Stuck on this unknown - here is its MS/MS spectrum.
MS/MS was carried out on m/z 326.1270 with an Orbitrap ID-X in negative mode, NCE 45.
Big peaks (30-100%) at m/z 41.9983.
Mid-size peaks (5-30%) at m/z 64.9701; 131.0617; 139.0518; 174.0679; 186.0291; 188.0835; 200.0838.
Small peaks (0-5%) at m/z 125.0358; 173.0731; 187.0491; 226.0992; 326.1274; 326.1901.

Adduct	[M-H]-
Neutral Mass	327.1331
Precursor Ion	C16H16N5O3-
Formula	C16H17N5O3
Groups	amide, imide, urea, benzene ring, pyrrolidine, imidazole
Smiles	C1CC2(CN1C(=O)c1ccc3c(c1)ncn3C)NC(=O)N(C)C2=O
